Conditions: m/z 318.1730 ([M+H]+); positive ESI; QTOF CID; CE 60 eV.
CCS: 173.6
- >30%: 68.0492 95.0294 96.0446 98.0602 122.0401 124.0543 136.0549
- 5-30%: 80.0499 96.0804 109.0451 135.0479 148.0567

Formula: C16H20FN5O
Smiles: C1CN(c2cccc(F)c2)CC(C)N1C(=O)c1nnn(C)c1C
